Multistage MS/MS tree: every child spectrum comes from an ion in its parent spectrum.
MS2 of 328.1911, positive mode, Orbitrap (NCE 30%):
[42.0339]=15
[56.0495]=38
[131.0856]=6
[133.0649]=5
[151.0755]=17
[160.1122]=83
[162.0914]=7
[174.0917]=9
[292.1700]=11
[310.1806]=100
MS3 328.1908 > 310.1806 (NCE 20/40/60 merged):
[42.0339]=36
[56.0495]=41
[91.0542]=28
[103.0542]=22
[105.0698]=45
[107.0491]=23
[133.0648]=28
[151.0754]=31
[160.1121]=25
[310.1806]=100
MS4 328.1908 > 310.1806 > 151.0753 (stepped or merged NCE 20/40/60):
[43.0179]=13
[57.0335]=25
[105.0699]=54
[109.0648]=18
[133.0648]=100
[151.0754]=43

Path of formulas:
C20H26NO3+ -(H2O)-> C20H24NO2+ -(C11H13N)-> C9H11O2+
Determine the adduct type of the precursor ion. [M+H]+. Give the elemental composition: C20H25NO3. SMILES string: CC(C(O)c1ccc(O)cc1)N1CCC(O)(c2ccccc2)CC1. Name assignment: Traxoprodil.
